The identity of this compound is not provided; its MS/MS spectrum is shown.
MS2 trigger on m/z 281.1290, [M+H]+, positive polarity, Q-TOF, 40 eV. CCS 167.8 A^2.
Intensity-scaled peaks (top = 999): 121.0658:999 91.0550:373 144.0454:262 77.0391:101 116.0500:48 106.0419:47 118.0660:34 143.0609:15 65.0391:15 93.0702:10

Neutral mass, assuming [M+H]+: 281.1290 - 1.0073 = 280.1217 Da.
With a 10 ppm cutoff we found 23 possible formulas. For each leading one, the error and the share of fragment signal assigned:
C17H16N2O2 +1.9 ppm, 100%
C14H17FN2O3 -2.1 ppm, 100%
C7H14F2N8O2 +3.4 ppm, 100%
C7H17FN8OS -4.6 ppm, 100%
C10H13FN8O +7.5 ppm, 100%
Parsimony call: C17H16N2O2 (+1.9 ppm, RDBE 11) beats C14H17FN2O3, which covers the fragments equally but needs more heteroatom kinds.
Major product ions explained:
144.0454 C9H6NO+, loss of C8H11NO
121.0658 C8H9O+, loss of C9H8N2O
118.0660 C8H8N+, loss of C9H9NO2
116.0500 C8H6N+, loss of C9H11NO2
106.0419 C7H6O+, loss of C10H11N2O
91.0550 C7H7+, loss of C10H10N2O2; benzyl/tropylium
77.0391 C6H5+, loss of C11H12N2O2; phenyl
Annotation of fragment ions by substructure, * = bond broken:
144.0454 *C(=O)c1c[nH]c2ccccc12
121.0658 *Cc1cccc(OC)c1
118.0660 *c1c[nH]c2ccccc12
116.0500 *c1c[nH]c2ccccc12
Annotated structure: N-[(3-methoxyphenyl)methyl]-1H-indole-3-carboxamide (C17H16N2O2), COc1cccc(CNC(=O)c2c[nH]c3ccccc23)c1
